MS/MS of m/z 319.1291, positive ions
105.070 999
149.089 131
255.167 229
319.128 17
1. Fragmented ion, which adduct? [M+H]+
2. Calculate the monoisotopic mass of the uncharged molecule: 318.1214
3. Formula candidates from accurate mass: C14H20F2N2O2S (+1.5 ppm), C9H15F5N6O (-2.9 ppm), C11H24FO7P (-8.0 ppm), C9H18F4N6S (-9.9 ppm); 58 CHNOPSFCl formulas within 10 ppm
4. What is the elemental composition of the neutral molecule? C14H20F2N2O2S
5. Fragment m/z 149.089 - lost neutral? C8H10O2S
6. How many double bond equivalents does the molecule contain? 5
7. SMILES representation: Cc1ccccc1CS(=O)(=O)N1CCN(CC(F)F)CC1
8. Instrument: Bruker timsTOF Pro 2
9. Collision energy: 20 eV
10. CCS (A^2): 168.4
